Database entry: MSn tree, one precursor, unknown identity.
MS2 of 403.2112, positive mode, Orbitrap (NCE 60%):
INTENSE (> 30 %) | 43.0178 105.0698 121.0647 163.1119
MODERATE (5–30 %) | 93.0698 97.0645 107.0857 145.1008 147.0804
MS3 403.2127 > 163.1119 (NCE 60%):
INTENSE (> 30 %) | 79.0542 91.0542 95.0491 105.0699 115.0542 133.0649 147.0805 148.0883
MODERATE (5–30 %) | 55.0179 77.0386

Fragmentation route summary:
C23H31O6+ -(C12H16O5)-> C11H15O+
Precursor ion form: [M+H]+. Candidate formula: C23H30O6. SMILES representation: CC(=O)OCC(=O)C1(O)CCC2C3CCC4=CC(=O)CCC4(C)C3C(=O)CC21C. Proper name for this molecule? Cortisone acetate.
